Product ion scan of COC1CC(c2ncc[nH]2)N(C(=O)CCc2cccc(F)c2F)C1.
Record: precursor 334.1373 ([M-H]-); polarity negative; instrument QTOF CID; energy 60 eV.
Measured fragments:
strong (>30%): 107.0616
medium (5-30%): 92.0260 105.0464 106.0527 117.0455 134.0405 134.0717 162.0353
